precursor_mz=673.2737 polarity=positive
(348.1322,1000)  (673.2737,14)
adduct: [2M+Na]+
formula: C18H19N3O3
instrument: Bruker timsTOF Pro 2
collision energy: 20 eV
ccs: 254.0
